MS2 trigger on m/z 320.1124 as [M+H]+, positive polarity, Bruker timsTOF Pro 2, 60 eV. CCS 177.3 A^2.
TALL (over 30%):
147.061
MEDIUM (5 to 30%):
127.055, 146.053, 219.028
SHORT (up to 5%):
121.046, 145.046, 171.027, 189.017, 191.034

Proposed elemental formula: C17H18FNO2S. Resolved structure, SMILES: N1(C(=O)c2cc(C)c(-c3ccc(F)cc3)s2)CCC(C)(O)C1.
